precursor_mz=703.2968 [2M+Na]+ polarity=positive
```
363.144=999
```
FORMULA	C18H20N4O3
FRAGMENTS	363.144 C18H20N4NaO3+
INSTRUMENT	Bruker timsTOF Pro 2
COLLISION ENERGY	20/40/60 eV combined
CCS	260.8
